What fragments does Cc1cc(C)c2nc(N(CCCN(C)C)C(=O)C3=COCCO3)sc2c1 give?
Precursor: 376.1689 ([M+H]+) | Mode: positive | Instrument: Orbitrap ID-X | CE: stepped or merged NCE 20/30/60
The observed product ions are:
58.0648 24 C3H8N+
84.0805 8 C5H10N+
86.0961 51 C5H12N+
113.0229 100 C5H5O3+
191.0634 14 C10H11N2S+
219.0950 16 C12H15N2S+
331.1108 80 C17H19N2O3S+
376.1684 93 C19H26N3O3S+
